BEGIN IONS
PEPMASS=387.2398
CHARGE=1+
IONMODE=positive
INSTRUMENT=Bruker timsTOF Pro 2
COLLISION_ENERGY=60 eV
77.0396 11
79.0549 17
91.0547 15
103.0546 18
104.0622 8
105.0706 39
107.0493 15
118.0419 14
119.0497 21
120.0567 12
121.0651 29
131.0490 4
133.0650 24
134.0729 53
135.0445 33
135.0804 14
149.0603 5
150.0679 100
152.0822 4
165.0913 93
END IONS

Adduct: [M+H]+
Neutral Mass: 386.2318
Precursor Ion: C21H31N4O3+
Fragments: 165.0913 C10H13O2+; 150.0679 C7H8N3O+; 135.0445 C8H7O2+; 134.0729 C7H8N3+; 133.0650 C9H9O+; 121.0651 C8H9O+; 119.0497 C8H7O+; 105.0706 C8H9+
Diagnostic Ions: 91.0547 = benzyl/tropylium
Formula: C21H30N4O3
Rdbe: 9
Groups: methoxy, secondary amine, aniline nitrogen, benzene ring, piperidine
Smiles: CCn1ccnc(N2CCC(NC(C)c3ccc(OC)c(OC)c3)CC2)c1=O
